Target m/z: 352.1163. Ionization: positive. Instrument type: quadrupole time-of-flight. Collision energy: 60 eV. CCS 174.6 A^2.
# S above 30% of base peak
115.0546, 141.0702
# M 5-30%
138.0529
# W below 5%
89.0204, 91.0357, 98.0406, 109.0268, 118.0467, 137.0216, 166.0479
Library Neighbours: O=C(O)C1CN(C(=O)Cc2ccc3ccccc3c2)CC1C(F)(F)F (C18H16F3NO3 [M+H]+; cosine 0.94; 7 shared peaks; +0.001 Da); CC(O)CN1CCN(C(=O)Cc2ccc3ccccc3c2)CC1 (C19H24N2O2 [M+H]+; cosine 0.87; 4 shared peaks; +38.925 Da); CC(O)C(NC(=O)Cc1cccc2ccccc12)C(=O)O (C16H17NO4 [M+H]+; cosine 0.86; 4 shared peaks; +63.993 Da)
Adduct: [M+H]+
Formula: C18H16F3NO3
Fragments: 166.0479 C6H7F3NO+, 141.0702 C11H9+, 138.0529 C5H7F3N+, 137.0216 C5H4F3O+
Smiles: O=C(O)C1CN(C(=O)Cc2cccc3ccccc23)CC1C(F)(F)F
